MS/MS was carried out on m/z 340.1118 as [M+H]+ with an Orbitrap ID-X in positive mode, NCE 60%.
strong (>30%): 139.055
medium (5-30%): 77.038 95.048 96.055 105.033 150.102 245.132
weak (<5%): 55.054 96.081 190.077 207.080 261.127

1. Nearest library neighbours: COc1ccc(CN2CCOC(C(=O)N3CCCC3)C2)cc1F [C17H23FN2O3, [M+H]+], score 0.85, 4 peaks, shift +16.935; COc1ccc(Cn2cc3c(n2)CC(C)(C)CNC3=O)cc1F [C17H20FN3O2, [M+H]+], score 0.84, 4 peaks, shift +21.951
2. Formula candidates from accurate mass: C15H18FN3O3S (-2.3 ppm), C16H22NO3PS (-3.8 ppm), C23H14FNO (-4.2 ppm); 39 CHNOPSFCl formulas within 5 ppm
3. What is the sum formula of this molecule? C15H18FN3O3S
4. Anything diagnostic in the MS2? 77.038 = phenyl
5. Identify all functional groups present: sulfone, methoxy, benzene ring, aryl fluoride
6. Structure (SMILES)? COc1ccc(CS(=O)(=O)c2nnc3n2CCCCC3)cc1F
